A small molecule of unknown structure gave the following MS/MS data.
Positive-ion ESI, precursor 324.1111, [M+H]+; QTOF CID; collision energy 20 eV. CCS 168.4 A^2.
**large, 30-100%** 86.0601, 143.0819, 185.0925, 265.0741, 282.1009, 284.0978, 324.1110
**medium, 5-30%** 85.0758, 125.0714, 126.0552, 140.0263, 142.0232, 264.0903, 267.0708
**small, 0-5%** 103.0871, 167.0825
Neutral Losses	C2H2O (ketene) to 282.1009
Formula	C15H18ClN3O3
Smiles	O=C(C)NCCNC(=O)C1CC(=O)N(c2cccc(Cl)c2)C1
